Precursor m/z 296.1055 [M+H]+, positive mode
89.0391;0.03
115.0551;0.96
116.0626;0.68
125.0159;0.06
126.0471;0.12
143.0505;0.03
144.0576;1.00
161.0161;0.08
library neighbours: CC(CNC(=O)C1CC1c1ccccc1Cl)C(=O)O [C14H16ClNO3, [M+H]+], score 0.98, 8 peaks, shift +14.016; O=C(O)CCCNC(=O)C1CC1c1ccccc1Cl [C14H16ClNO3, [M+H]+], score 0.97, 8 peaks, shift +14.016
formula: C15H18ClNO3
fragments: 161.0161 C10H6Cl+; 126.0471 C10H6+; 125.0159 C7H6Cl+; 116.0626 C9H8+; 115.0551 C9H7+
diagnostic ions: 125.0159 = chlorobenzyl
groups: carboxylic acid; amide; benzene ring; aryl chloride
smiles: CCN(CCC(=O)O)C(=O)C1CC1c1ccccc1Cl
name: 3-{1-[2-(2-chlorophenyl)cyclopropyl]-N-ethylformamido}propanoic acid
instrument: Bruker timsTOF Pro 2
collision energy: 60 eV
ccs: 164.5
